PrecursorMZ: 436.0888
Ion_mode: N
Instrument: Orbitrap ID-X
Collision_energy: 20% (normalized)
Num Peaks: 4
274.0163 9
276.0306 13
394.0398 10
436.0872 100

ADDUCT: [M-H]-
NEUTRAL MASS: 437.0967
FORMULA: C20H23NO6S2
RDBE: 10
GROUPS: amide, sulfone, benzene ring
SMILES: O=S1(=O)CCC(S(=O)(=O)c2ccc(C(=O)Nc3ccccc3OC(C)C)cc2)C1
